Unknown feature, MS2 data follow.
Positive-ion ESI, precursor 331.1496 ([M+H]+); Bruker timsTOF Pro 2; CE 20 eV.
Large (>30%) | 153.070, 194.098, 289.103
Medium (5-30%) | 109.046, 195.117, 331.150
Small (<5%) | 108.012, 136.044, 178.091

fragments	289.103 C12H18FN2O3S+, 194.098 C11H13FNO+, 136.044 C4H10NO2S+, 109.046 C7H6F+
formula	C15H23FN2O3S
groups	amide, sulfonamide, benzene ring, aryl fluoride
smiles	CC(C)N(CCCNC(=O)Cc1ccc(F)cc1)S(C)(=O)=O
name	2-(4-fluorophenyl)-N-{3-[N-(propan-2-yl)methanesulfonamido]propyl}acetamide
